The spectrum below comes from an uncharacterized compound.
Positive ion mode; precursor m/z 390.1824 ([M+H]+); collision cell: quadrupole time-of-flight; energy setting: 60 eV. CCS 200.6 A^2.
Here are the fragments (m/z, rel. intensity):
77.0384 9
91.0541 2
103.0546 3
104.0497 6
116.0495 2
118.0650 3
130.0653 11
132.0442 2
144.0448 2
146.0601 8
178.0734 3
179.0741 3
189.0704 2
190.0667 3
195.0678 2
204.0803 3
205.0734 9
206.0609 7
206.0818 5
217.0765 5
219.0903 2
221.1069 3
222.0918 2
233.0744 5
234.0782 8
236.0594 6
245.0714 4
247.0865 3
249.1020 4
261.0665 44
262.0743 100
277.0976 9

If [M+H]+ is correct, the neutral compound is 390.1824 - 1.0073 = 389.1751 Da.
With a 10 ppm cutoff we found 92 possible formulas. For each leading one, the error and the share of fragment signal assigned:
C21H28NO4P -1.2 ppm, 94%
C22H28ClNO3 -1.7 ppm, 90%
C23H23N3O3 +3.0 ppm, 98%
Record: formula C23H23N3O3; mass accuracy +3.0 ppm; RDBE 14; chosen by fragment support.
The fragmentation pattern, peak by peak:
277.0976 C17H13N2O2+, loss of C6H11NO
262.0743 C16H10N2O2+, loss of C7H14NO
261.0665 C16H9N2O2+, loss of C7H15NO
249.1020 C16H13N2O+, loss of C7H11NO2
236.0594 C14H8N2O2+, loss of C9H16NO
234.0782 C15H10N2O+, loss of C8H14NO2
217.0765 C15H9N2+, loss of C8H15NO3
104.0497 C7H6N+, loss of C16H18N2O3
77.0384 C6H5+, loss of C17H19N3O3; phenyl
Fragment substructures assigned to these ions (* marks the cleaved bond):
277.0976 *C(=O)c1cn(-c2ccccc2)nc1-c1ccccc1OC
262.0743 *Oc1ccccc1-c1nn(-c2ccccc2)cc1C(*)=O
261.0665 *Oc1ccccc1-c1nn(-c2ccccc2)cc1C(*)=O
249.1020 *c1cn(-c2ccccc2)nc1-c1ccccc1OC
Structure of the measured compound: 3-cyclopropyl-1-[3-(2-methoxyphenyl)-1-phenyl-1H-pyrazole-4-carbonyl]azetidin-3-ol, C23H23N3O3, COc1ccccc1-c1nn(-c2ccccc2)cc1C(=O)N1CC(O)(C2CC2)C1.
